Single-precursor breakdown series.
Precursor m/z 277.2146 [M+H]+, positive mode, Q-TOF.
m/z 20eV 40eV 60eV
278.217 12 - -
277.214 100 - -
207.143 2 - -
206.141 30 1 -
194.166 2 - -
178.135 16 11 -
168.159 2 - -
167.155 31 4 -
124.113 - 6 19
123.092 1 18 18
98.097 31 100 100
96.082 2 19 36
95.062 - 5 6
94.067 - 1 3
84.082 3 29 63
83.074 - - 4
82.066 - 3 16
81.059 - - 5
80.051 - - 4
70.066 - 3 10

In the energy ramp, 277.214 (C14H25N6+) starts as the base peak and 98.097 (C6H12N+) ends as it.
{"fragments": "206.141 C10H16N5+; 167.155 C10H19N2+; 124.113 C8H14N+; 123.092 C7H11N2+; 98.097 C6H12N+; 96.082 C6H10N+; 84.082 C5H10N+; 82.066 C5H8N+", "formula": "C14H24N6", "smiles": "N1(C2CCCN(Cc3nnnn3C3CC3)C2)CCCC1"}
